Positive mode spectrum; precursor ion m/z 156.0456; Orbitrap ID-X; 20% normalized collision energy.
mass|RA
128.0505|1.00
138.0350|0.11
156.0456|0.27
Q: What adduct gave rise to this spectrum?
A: [M+H]+
Q: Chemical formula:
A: C7H6FNO2
Q: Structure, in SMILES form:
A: O=C(O)Cc1ccc(F)cn1
Q: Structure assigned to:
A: 2-(5-FLUOROPYRIDIN-2-YL)ACETIC ACID
